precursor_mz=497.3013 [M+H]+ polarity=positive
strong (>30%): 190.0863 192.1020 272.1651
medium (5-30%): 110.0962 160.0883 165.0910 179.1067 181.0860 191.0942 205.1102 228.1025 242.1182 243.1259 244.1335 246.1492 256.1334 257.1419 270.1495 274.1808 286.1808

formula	C29H40N2O5
rdbe	11
smiles	CCC1C[N+]2([O-])CCc3cc(OC)c(OC)cc3C2CC1CC1NCCc2cc(OC)c(OC)cc21
name	challenge-213
instrument	Orbitrap ID-X
collision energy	60% (normalized)
